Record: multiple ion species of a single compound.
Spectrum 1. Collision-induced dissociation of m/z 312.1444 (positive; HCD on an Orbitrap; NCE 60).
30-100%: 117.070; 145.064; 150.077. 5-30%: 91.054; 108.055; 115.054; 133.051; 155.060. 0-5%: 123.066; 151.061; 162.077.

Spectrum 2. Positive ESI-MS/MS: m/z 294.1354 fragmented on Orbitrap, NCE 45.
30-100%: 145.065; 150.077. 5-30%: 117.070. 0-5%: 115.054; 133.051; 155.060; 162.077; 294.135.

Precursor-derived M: 311.1371 from 312.1444 as [M+H]+, 311.1387 from 294.1354 as [M+H-H2O]+.
formula: C16H17N5O2
fragments: from the [M+H-H2O]+ precursor, 150.077 C6H8N5+; 145.065 C10H9O+; 117.070 C9H9+; 115.054 C9H7+
smiles: Cn1cnc2c(NCC3(O)CCOc4ccccc43)ncnc21
